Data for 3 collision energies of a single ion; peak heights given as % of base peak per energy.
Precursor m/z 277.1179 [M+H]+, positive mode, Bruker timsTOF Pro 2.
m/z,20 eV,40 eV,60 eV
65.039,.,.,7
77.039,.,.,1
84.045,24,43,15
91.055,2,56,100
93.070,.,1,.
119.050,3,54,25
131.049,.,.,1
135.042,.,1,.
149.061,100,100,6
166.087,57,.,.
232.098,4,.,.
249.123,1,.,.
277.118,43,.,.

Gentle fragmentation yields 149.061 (C9H9O2+) as the main ion, while stronger fragmentation makes 91.055 (C7H7+) the main ion.
What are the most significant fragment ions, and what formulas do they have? 166.087 C9H12NO2+; 149.061 C9H9O2+; 119.050 C8H7O+; 91.055 C7H7+; 84.045 C4H6NO+
Based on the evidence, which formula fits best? C14H16N2O4
Annotation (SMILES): O=C1CCC(C(=O)NCCc2ccc3c(c2)OCO3)N1
Which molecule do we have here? N-[2-(1,3-dioxaindan-5-yl)ethyl]-5-oxopyrrolidine-2-carboxamide
